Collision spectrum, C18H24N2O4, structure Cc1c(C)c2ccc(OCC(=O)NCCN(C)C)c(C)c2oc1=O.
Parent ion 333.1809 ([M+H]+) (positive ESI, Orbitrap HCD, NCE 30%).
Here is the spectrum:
46.0650	8%
58.0649	7%
85.0519	22%
86.0597	7%
130.1097	5%
217.0858	7%
288.1228	100%
333.1803	22%
